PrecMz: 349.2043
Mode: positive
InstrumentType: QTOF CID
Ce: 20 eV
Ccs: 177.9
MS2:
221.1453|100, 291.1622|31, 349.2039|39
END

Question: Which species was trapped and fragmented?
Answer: [M+H]+
Question: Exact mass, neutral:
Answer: 348.1962
Question: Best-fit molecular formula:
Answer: C18H25FN4O2
Question: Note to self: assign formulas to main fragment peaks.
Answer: 291.1622 C15H20FN4O+; 221.1453 C13H18FN2+
Question: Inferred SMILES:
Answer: CC(OC)c1noc(CN2CCCN(Cc3cccc(F)c3)CC2)n1
